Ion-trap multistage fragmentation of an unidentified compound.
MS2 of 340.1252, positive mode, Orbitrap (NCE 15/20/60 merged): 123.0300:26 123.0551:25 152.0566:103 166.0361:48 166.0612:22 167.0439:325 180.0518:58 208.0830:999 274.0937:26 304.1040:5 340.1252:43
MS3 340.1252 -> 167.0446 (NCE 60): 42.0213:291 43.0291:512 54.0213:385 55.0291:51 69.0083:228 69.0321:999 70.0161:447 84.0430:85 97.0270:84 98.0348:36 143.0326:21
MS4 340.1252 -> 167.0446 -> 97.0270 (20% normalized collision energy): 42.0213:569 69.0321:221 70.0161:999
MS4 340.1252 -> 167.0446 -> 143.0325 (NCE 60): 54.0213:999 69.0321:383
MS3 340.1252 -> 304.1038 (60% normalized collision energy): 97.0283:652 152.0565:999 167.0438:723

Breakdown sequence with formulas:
C13H18N5O6+ -(H4O2)-> C13H14N5O4+
Adduct	[M+H]+
Formula	C13H17N5O6
Class	Purine nucleosides
Smiles	C=CCn1c(=O)n(C2OC(CO)C(O)C2O)c2[nH]c(N)nc(=O)c21
